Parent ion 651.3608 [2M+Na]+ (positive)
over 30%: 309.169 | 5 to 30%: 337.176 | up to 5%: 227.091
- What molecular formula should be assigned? C16H22N6O
- Can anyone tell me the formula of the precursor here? C32H44N12NaO2+
- Major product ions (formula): 337.176 C16H22N6NaO+, 309.169 C16H22N4NaO+
- Canonical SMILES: C(=O)(CCC1(CCC#C)N=N1)Nc1ncn(C2CCCCC2)n1
- Name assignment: 3-[3-(but-3-yn-1-yl)-3H-diazirin-3-yl]-N-(1-cyclohexyl-1H-1,2,4-triazol-3-yl)propanamide
- Instrument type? Bruker timsTOF Pro 2
- Which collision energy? 40 eV
- CCS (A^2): 262.2
